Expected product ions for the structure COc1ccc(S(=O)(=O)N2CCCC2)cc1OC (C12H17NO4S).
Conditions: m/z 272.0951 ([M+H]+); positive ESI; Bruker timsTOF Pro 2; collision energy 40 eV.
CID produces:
dominant (30-100%): 77.0387,79.0543,94.0416,109.0650,122.0365,137.0604,153.0554. intermediate (5-30%): 66.0467,70.0653,81.0697,92.0257,105.0334,107.0128,110.0361,121.0291,125.0601,135.0446. minor (0-5%): 65.0388,69.0336,107.0492.
